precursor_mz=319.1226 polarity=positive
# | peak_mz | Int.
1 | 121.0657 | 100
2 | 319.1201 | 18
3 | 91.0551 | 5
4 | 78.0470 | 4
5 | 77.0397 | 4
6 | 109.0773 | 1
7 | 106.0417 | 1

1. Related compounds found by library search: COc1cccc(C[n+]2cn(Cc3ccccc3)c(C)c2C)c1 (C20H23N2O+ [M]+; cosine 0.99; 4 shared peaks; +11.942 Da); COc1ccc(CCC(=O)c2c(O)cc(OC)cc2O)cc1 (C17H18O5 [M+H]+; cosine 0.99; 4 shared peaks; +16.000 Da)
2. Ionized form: [M+H]+
3. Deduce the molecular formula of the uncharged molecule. C15H18N4O2S
4. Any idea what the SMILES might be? COc1ccc(CN2CCC2C(=O)Nc2nnc(C)s2)cc1
5. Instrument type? Bruker timsTOF Pro 2
6. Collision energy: 20/40/60 eV combined
7. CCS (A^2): 175.7
